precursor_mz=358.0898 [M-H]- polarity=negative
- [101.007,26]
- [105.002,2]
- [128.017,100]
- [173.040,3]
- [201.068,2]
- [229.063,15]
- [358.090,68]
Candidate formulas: C14H21N3O4S2 (-0.8 ppm), C15H17N7S2 (-4.5 ppm), C18H13N7S (+4.9 ppm), C9H14ClF4N9 (-7.3 ppm), C17H23ClFNS2 (+7.3 ppm); 97 CHNOPSFCl formulas within 10 ppm. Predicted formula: C14H21N3O4S2. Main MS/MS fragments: 128.017 C5H6NOS-. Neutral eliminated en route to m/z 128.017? C9H14N2O3S. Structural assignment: COCc1ncsc1C(=O)NC1CCN(S(=O)(=O)C2CC2)CC1. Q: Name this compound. N-[1-(cyclopropanesulfonyl)piperidin-4-yl]-4-(methoxymethyl)-1,3-thiazole-5-carboxamide. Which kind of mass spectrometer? Bruker timsTOF Pro 2. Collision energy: 20 eV. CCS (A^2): 183.2.
